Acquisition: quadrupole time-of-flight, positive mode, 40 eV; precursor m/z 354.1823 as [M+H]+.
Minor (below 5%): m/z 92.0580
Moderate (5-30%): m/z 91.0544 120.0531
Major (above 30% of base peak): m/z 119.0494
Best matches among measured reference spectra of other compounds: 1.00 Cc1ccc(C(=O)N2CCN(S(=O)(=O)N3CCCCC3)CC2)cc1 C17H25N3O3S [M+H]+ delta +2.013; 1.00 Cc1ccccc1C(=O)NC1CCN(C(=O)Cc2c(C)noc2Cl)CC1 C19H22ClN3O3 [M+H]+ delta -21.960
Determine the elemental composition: C20H23N3O3
What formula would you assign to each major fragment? 119.0494 C8H7O+; 91.0544 C7H7+
Structure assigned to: 5-cyclopropyl-N-[1-(4-methylbenzoyl)piperidin-4-yl]-1,2-oxazole-3-carboxamide
Which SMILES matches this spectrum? Cc1ccc(C(=O)N2CCC(NC(=O)c3cc(C4CC4)on3)CC2)cc1
